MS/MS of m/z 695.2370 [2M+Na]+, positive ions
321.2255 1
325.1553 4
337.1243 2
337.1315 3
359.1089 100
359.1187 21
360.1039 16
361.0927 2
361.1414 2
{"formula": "C18H16N4O3", "instrument": "Bruker timsTOF Pro 2", "collision_energy": "20/40/60 eV combined"}
